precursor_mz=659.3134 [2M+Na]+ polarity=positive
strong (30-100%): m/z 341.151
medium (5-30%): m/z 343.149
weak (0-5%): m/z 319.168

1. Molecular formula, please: C14H26N2O4S
2. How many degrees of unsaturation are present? 3
3. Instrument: Bruker timsTOF Pro 2
4. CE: 20/40/60 eV combined
5. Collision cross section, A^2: 234.4
